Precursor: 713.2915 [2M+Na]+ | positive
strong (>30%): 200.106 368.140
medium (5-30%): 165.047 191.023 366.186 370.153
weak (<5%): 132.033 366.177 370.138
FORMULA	C18H23N3O2S
SMILES	Cc1csc(C(C)NC(=O)NCC2(c3ccccc3OC)CC2)n1
INSTRUMENT	Bruker timsTOF Pro 2
COLLISION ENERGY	60 eV
CCS	260.5
